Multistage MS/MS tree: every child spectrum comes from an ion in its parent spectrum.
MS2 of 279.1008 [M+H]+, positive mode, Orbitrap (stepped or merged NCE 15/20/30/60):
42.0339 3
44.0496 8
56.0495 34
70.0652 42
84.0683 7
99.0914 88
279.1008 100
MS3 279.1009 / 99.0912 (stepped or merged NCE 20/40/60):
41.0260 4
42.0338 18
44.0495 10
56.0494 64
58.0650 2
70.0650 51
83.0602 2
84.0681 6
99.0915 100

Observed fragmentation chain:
C13H16ClN4O+, minus C8H5ClN2O gives C5H11N2+
- Which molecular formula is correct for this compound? C13H15ClN4O
- What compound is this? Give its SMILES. O=c1nc(CN2CCNCC2)[nH]c2ccc(Cl)cc12
